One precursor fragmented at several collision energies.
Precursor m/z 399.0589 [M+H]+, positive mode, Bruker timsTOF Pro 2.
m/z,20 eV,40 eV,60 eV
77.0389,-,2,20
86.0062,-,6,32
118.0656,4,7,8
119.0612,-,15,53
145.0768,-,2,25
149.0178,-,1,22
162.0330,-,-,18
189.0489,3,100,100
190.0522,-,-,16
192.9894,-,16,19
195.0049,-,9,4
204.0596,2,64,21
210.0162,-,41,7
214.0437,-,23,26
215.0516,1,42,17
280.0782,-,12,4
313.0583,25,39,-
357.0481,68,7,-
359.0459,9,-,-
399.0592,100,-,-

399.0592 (C18H15N4O3S2+) dominates at low energy and 189.0489 (C10H9N2S+) at high energy.
Label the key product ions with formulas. 357.0481 C16H13N4O2S2+, 313.0583 C15H13N4S2+, 189.0489 C10H9N2S+, 86.0062 C3H4NS+, 77.0389 C6H5+. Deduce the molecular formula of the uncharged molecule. C18H14N4O3S2. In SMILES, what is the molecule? c1csc(-c2nn(Cc3csc(N(C(C)=O)c4ccccc4)n3)c(=O)o2)c1.
